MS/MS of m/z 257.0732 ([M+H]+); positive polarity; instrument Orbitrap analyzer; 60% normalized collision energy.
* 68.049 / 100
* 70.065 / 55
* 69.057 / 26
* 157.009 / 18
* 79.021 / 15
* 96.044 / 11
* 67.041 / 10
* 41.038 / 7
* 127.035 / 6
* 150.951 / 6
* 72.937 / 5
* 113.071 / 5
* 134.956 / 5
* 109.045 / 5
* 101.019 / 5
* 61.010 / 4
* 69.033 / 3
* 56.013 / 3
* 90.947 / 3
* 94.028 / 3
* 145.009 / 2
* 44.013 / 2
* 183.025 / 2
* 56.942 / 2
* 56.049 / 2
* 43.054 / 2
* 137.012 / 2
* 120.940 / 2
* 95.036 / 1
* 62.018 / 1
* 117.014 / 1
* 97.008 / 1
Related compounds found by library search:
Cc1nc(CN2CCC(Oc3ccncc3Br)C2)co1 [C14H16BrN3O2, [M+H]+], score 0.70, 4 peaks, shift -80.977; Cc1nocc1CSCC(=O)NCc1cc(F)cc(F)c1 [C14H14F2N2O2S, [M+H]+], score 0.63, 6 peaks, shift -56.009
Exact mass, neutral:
256.0659
Which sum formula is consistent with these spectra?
C11H10F2N2O3
MS2 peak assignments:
157.009 C7H3F2O2+; 127.035 C7H5F2+; 96.044 C5H6NO+; 70.065 C4H8N+; 69.057 C4H7N+; 68.049 C4H6N+; 67.041 C4H5N+; 41.038 C3H5+
Putative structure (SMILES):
NC(=O)N1CC2Oc3c(F)ccc(F)c3OC2C1
Compound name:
(3R,7S)-10,13-difluoro-2,8-dioxa-5-azatricyclo[7.4.0.0,3,7]trideca-1(13),9,11-triene-5-carboxamide
